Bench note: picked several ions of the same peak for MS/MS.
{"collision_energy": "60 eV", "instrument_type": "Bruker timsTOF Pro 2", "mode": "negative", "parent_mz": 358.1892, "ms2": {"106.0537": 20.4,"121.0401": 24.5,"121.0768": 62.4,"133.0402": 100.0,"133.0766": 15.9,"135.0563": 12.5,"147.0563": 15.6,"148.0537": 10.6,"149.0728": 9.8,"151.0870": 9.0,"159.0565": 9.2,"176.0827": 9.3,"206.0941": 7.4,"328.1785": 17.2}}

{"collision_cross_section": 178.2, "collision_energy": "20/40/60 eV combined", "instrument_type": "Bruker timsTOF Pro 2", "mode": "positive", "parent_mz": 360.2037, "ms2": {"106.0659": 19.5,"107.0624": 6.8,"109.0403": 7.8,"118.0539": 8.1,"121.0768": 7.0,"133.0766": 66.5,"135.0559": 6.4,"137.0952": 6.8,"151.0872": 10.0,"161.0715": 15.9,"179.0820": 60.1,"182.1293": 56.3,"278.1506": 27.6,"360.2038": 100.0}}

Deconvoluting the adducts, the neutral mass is 359.1965 from 358.1892 as [M-H]-, 359.1964 from 360.2037 as [M+H]+.
Best-fit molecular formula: C18H25N5O3
Exercise: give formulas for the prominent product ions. from the [M-H]- precursor, 328.1785 C17H22N5O2-, 133.0402 C7H5N2O-, 121.0768 C7H9N2-, 121.0401 C6H5N2O-, 106.0537 C6H6N2-
SMILES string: Cn1cc(C2(C)CN(C(=O)c3c[nH]nc3C3CCOCC3)CCO2)cn1
